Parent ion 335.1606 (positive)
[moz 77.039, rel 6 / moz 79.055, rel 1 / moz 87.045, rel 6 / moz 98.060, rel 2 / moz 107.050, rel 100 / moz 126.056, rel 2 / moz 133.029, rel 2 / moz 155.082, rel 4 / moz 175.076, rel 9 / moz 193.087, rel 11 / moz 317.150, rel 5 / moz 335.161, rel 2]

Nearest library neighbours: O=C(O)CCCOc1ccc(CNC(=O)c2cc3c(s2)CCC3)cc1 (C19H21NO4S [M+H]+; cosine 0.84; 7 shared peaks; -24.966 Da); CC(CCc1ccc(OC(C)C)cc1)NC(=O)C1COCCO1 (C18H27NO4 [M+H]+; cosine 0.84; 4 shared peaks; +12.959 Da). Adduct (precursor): [M+H]+. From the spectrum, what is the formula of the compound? C17H22N2O5. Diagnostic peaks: 107.050 = hydroxybenzyl; 77.039 = phenyl. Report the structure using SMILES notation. CN1CC(C(=O)NCc2ccc(OCCCC(=O)O)cc2)CC1=O. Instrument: Bruker timsTOF Pro 2. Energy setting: 20/40/60 eV combined. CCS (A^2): 170.5.
